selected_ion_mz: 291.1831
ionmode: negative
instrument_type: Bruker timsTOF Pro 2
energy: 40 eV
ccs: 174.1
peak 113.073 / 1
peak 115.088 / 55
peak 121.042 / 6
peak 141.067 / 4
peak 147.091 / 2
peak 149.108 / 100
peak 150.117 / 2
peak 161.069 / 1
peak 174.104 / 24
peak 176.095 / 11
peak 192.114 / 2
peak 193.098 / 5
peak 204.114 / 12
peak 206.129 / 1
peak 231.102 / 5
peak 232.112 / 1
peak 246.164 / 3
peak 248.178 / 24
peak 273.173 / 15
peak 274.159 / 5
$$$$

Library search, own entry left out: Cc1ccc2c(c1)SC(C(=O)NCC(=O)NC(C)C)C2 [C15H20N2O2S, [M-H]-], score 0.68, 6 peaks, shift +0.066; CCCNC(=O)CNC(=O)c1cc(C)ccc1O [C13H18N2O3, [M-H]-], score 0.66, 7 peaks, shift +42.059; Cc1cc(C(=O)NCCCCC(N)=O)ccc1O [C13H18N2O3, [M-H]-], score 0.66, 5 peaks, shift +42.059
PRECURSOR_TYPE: [M-H]-
How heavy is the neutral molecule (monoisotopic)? 292.1899
What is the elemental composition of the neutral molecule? C15H24N4O2
Which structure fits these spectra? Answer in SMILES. CC(C)N(CC(N)=O)C(=O)c1c[nH]nc1C1CCCCC1
Which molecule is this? 2-[1-(3-cyclohexyl-1H-pyrazol-4-yl)-N-(propan-2-yl)formamido]acetamide
